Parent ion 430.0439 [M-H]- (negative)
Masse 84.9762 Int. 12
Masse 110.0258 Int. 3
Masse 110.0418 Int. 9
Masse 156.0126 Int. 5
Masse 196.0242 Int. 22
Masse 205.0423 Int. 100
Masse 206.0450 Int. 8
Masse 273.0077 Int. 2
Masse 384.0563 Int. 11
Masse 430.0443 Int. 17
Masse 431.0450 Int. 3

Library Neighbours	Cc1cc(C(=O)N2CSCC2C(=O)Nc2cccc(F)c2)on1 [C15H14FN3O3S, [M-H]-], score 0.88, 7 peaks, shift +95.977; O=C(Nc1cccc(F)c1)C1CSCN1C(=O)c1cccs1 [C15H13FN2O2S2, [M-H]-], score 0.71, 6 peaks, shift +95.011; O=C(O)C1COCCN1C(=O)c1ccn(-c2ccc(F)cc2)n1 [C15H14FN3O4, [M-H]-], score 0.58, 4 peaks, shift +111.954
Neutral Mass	431.0507
Candidate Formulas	C10H24ClFN3O6PS2 (-1.1 ppm), C20H15ClFN3O3S (+1.2 ppm), C29H9N3S (-1.3 ppm), C19H4F3N9O (+4.8 ppm), C11H14F4N7O3PS (-9.5 ppm); 294 CHNOPSFCl formulas within 10 ppm
Formula	C20H15ClFN3O3S
Precursor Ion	C20H14ClFN3O3S-
Rdbe	14
Groups	amide; thioether; benzene ring; aryl fluoride; aryl chloride
Smiles	c1(Cl)cccc(-c2cc(C(=O)N3CSCC3C(=O)Nc3cccc(F)c3)on2)c1
Instrument	Bruker timsTOF Pro 2
Collision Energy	stepped 20/40/60 eV
Ccs	196.1
